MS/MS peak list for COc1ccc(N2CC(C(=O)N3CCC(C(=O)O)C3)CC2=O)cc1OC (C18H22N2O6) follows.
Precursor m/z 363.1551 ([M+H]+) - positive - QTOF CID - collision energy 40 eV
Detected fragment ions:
peak_mz = 122.0368 | intensity = 2; peak_mz = 138.0682 | intensity = 3; peak_mz = 150.0556 | intensity = 3; peak_mz = 151.0635 | intensity = 9; peak_mz = 166.0869 | intensity = 100; peak_mz = 170.0818 | intensity = 2; peak_mz = 198.0768 | intensity = 8
Ion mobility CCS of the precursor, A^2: 188.0
